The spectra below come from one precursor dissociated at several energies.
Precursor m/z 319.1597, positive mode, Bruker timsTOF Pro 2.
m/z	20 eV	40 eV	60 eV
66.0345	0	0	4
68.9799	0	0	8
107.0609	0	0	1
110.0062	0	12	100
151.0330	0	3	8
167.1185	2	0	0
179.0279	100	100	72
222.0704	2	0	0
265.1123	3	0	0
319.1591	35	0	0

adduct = [M+H]+
fragments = 179.0279 C8H7N2OS+
formula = C16H22N4OS
smiles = Cc1nn(C)c2sc(C(=O)N3CCN(CC4CC4)CC3)cc12
